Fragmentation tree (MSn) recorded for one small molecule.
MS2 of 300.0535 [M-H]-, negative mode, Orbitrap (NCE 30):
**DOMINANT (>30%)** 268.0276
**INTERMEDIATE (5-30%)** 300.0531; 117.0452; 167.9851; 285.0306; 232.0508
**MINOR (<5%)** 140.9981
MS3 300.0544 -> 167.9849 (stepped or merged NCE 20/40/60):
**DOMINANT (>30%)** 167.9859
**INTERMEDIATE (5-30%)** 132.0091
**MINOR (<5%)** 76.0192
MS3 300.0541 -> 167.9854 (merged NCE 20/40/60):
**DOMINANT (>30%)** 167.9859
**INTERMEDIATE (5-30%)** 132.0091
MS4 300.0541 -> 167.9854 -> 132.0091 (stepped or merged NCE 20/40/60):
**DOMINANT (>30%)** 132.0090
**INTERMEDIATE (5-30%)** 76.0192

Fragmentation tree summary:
C15H11ClN3O2- -(C8H8N2)-> C7H3ClNO2- -(ClH)-> C7H2NO2-
{"formula": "C15H12ClN3O2", "smiles": "COc1ccc(Cl)cc1NC(=O)c1n[nH]c2ccccc12"}
